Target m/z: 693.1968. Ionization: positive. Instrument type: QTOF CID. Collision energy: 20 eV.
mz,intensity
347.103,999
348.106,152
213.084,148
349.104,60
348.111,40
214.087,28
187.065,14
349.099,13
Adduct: [2M+H]+
Neutral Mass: 346.0963
Formula: C15H17F3N2O2S
